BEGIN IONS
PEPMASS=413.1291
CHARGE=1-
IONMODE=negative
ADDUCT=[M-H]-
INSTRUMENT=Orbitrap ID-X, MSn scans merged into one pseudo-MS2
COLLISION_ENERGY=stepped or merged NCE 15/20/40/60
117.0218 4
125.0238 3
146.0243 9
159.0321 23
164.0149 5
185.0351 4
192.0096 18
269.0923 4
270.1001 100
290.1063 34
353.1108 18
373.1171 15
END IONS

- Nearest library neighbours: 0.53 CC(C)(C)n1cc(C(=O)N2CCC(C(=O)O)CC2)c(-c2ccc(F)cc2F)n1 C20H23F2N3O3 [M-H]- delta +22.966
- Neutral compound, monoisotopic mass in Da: 414.1378
- What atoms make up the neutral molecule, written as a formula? C17H20F6N2O3
- What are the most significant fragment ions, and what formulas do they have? 373.1171 C17H17F4N2O3-; 353.1108 C17H16F3N2O3-
- Into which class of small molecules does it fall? Benzoic acids and derivatives
- Can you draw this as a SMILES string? C(F)(F)(F)COc1ccc(OCC(F)(F)F)c(C(=O)NCC2CCCCN2)c1
- Name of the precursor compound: flecainide
